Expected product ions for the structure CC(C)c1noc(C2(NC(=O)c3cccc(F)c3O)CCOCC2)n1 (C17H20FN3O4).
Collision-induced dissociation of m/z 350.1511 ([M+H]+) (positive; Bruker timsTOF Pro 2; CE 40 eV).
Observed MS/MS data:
70.0654, 0.02 C4H8N+
78.0340, 0.04 C5H4N+
82.0647, 0.03 C5H8N+
83.0297, 0.05 C5H4F+
95.0607, 0.06 C5H7N2+
100.0760, 0.35 C5H10NO+
111.0241, 0.05 C6H4FO+
123.0562, 0.14
139.0197, 1.00 C7H4FO2+
156.0466, 0.04 C7H7FNO2+
CCS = 178.5
